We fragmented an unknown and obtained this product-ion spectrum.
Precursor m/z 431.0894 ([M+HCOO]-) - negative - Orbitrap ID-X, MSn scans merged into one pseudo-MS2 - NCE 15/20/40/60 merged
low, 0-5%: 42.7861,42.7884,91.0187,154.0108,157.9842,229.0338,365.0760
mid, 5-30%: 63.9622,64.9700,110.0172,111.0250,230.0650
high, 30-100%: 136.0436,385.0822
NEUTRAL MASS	386.0912
FORMULA	C17H17F3N2O3S
RDBE	9
SMILES	CCC(C)NS(=O)(=O)c1ccc(F)c(C(=O)Nc2ccc(F)c(F)c2)c1
